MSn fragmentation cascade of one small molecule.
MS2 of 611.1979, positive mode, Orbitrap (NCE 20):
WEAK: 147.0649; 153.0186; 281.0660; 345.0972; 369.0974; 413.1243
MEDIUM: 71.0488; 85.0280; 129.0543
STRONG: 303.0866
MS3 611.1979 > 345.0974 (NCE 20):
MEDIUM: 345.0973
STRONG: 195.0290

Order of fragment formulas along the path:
C28H35O15+ -(C10H18O8)-> C18H17O7+
Note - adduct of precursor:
[M+H]+
What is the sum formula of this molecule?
C28H34O15
Identify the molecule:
Neohesperidin
Identify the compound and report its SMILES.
COc1ccc(C2CC(=O)c3c(O)cc(OC4OC(CO)C(O)C(O)C4OC4OC(C)C(O)C(O)C4O)cc3O2)cc1O
